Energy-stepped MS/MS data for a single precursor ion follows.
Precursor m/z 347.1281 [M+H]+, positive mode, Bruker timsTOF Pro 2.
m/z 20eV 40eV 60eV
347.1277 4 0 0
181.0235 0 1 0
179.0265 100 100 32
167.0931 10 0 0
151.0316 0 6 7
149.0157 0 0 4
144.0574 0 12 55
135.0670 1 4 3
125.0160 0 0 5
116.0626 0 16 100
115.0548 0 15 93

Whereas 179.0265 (C10H8ClO+) is the most intense fragment under gentle conditions, 116.0626 (C9H8+) prevails under harsh ones.
MolecularFormula: C17H19ClN4O2
Compound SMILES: COC1CC(c2ncn[nH]2)N(CC2=Cc3cc(Cl)ccc3OC2)C1
